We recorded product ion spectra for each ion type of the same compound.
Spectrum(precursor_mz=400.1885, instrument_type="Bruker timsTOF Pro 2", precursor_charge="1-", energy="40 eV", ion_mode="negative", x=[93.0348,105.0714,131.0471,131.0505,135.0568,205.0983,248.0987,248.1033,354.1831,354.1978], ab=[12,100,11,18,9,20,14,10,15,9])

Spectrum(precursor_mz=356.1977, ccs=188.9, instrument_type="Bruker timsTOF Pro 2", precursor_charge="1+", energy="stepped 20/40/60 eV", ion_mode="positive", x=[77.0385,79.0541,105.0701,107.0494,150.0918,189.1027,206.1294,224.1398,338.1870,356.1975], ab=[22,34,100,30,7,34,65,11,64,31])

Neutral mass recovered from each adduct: 355.1903 from 400.1885 as [M+HCOO]-, 355.1904 from 356.1977 as [M+H]+.
formula	C20H25N3O3
fragments	from the [M+HCOO]- precursor, 354.1831 C20H24N3O3-; 205.0983 C11H13N2O2-; 131.0505 C9H7O-; 105.0714 C8H9-; 93.0348 C6H5O-
smiles	Cc1ccccc1CC(=O)NCC1CC(c2nc(C3CC3)no2)CC1O
